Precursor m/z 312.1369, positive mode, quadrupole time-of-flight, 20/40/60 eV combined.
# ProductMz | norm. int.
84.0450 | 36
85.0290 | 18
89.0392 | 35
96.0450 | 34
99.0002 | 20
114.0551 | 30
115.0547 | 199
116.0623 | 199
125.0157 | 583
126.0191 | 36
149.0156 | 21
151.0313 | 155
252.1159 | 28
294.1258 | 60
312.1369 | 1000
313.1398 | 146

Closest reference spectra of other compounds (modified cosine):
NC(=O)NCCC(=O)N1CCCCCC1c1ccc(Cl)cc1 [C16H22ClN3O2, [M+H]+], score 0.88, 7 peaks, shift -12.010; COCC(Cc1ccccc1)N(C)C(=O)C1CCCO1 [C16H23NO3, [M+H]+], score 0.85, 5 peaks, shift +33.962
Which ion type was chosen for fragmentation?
[M+H]+
Molecular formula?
C16H22ClNO3
What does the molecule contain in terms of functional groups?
carboxylic acid; alcohol; tertiary amine; benzene ring; aryl chloride
What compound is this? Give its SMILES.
O=C(O)CC(O)CN1CCCCCC1c1ccc(Cl)cc1
